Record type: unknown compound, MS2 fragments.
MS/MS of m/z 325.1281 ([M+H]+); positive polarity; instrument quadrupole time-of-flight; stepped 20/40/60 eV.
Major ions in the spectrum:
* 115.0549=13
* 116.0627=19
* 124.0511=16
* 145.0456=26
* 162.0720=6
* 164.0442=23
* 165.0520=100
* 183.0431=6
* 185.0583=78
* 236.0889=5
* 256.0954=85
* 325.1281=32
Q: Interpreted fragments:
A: 256.0954 C13H13F3NO+; 236.0889 C13H12F2NO+; 185.0583 C10H8F3+; 183.0431 C10H6F3+; 124.0511 C5H6N3O+
Q: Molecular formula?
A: C15H15F3N4O
Q: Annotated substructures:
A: amide, benzene ring, trifluoromethyl
Q: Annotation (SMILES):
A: O=C(CCn1ccnn1)NC1CC1c1ccccc1C(F)(F)F
